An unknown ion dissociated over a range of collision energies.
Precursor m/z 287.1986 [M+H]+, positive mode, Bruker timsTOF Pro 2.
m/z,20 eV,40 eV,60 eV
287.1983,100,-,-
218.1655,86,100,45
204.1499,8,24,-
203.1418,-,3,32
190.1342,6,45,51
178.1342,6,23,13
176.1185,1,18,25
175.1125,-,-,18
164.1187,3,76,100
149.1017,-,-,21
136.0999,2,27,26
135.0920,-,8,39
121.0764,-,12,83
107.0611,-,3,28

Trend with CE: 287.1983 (C15H23N6+) dominant early, 164.1187 (C9H14N3+) dominant late.
1. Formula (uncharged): C15H22N6
2. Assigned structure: CCc1nc(CC)cc(N2CCCC(n3ccnn3)C2)n1
